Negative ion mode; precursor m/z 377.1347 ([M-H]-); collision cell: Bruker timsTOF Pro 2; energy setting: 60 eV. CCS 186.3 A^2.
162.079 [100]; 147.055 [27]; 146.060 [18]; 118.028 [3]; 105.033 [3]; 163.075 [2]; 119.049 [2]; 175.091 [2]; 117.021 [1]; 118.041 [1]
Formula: C17H17F3N6O
Precursor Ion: C17H16F3N6O-
Name: 2-[6-(dimethylamino)-9H-purin-9-yl]-N-[2-(trifluoromethyl)phenyl]propanamide
Smiles: CC(C(=O)Nc1ccccc1C(F)(F)F)n1cnc2c(N(C)C)ncnc21
